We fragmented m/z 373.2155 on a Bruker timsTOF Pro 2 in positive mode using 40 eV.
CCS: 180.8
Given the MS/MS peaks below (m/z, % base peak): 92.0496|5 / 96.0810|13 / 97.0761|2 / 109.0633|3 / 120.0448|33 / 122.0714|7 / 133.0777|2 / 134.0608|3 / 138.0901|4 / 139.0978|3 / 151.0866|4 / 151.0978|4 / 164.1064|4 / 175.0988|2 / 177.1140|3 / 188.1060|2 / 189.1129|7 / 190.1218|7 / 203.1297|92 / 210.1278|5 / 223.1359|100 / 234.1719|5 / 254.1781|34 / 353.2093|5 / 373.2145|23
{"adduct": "[M+H]+", "neutral_mass": "372.2074", "formula": "C19H25FN6O", "rdbe": "10", "smiles": "CN(CC1CC(F)CN1c1ccnc(N(C)C)n1)C(=O)Cc1cccnc1"}
